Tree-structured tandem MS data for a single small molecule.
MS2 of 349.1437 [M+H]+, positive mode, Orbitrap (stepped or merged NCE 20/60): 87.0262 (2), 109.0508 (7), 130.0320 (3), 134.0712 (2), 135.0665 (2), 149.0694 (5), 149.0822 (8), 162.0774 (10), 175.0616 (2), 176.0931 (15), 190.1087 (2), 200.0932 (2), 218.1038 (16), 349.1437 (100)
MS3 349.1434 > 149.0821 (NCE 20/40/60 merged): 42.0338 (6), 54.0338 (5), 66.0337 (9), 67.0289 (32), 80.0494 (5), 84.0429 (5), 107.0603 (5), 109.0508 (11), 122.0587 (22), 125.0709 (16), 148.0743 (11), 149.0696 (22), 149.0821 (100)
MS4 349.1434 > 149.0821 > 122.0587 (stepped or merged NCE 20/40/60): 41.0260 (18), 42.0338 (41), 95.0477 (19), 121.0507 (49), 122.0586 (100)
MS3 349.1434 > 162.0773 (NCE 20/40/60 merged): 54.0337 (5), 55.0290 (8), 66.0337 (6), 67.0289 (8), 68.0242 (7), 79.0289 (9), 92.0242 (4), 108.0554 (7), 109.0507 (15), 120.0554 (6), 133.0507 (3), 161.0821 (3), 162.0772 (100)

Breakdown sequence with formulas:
C15H21N6O2S+ -(C8H13NO2S)-> C7H8N5+
FORMULA: C15H20N6O2S
SMILES: Cc1cc(N2CCOC(C(=O)N3CCSCC3)C2)n2ncnc2n1
